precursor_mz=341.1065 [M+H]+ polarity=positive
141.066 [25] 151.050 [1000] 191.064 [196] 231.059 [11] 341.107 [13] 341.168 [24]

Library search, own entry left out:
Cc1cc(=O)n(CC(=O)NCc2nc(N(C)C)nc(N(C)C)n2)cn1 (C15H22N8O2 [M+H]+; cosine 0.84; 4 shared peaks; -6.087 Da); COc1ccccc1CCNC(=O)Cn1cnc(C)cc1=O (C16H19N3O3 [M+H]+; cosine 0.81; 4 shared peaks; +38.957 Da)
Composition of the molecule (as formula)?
C17H16N4O2S
Loss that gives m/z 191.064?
C7H6N2O2
Structural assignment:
c1(=O)cc(C)ncn1CC(=O)Nc1ccccc1-c1csc(C)n1
Which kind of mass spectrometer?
Orbitrap ID-X
Which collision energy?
20% (normalized)
